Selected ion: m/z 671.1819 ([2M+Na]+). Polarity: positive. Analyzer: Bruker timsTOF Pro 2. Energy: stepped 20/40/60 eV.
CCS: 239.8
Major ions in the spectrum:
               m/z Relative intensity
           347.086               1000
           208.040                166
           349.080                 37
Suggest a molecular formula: C15H20N2O2S2
Assign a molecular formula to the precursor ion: C30H40N4NaO4S4+
Count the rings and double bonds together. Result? 7
Substructures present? sulfonamide, benzene ring, thiazole
What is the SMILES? c1(C)cccc(CS(=O)(=O)NC(C)(C)c2nc(C)cs2)c1
Structure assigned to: N-[2-(4-methyl-1,3-thiazol-2-yl)propan-2-yl]-1-(3-methylphenyl)methanesulfonamide
